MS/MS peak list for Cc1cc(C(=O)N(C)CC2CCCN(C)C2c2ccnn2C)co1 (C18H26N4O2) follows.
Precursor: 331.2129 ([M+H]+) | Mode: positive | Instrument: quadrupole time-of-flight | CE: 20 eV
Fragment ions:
331.2133 92,
313.2028 12,
300.1709 56,
272.1762 5,
249.1608 3,
235.1451 7,
192.1502 100,
161.1082 5,
152.0715 20,
135.0930 6,
110.0972 24,
109.0292 37
